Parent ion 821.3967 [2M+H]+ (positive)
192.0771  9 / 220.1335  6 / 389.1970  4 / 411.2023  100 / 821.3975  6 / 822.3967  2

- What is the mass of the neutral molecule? 410.1954
- Top-ranked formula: C22H26N4O4
- Determine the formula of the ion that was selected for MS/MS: C44H53N8O8+
- Key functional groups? ester; amide; methoxy; benzene ring; pyrazole
- Proposed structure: COC(=O)c1n[nH]c2ccc(NC(=O)CNC(=O)C34CC5CC(CC(C5)C3)C4)cc12
- Instrument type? Bruker timsTOF Pro 2
- Energy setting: 20 eV
- CCS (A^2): 283.9
